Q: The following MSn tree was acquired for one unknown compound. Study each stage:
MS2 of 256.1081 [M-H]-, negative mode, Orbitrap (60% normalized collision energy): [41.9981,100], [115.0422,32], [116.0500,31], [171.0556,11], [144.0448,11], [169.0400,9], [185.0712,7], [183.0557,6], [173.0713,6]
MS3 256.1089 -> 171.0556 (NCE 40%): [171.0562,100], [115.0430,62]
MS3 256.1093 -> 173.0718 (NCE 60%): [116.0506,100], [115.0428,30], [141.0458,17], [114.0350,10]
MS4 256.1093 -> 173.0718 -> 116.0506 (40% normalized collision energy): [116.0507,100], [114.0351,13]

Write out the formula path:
C14H14N3O2- -(C4H7NO)-> C10H7N2O-
C14H14N3O2- -(C4H5NO)-> C10H9N2O- -(C2H3NO)-> C8H6N-
{"formula": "C14H15N3O2", "smiles": "O=C1CN(C(=O)c2ccc3cc[nH]c3c2)CCCN1"}
